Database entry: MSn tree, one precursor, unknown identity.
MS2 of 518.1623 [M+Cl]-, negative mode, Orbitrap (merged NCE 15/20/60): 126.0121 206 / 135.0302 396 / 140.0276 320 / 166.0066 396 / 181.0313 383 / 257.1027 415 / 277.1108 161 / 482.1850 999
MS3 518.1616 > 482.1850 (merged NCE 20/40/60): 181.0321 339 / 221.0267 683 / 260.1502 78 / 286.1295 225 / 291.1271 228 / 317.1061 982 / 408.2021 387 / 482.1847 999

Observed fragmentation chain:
C24H29ClN5O4S- -(ClH)-> C24H28N5O4S-
FORMULA: C24H29N5O4S
NAME: ETHYL 4-[2-({6-[4-(CYCLOPROPYLCARBAMOYL)PIPERIDIN-1-YL]PYRIMIDIN-4-YL}SULFANYL)ACETAMIDO]BENZOATE
SMILES: CCOC(=O)c1ccc(NC(=O)CSc2cc(N3CCC(C(=O)NC4CC4)CC3)ncn2)cc1
